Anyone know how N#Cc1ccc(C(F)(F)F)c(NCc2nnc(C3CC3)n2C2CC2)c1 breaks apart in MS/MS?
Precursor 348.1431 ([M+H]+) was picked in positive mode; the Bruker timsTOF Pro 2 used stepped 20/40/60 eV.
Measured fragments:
68.050		7
77.039		2
93.045		7
94.065		6
121.070		5
122.072		12
134.072		8
147.080		4
148.088		8
150.102		10
152.031		11
159.036		5
160.087		3
162.103		87
179.042		13
199.045		2
239.055		4
286.090		3
328.136		9
348.144		100
Ion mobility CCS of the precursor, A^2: 179.2
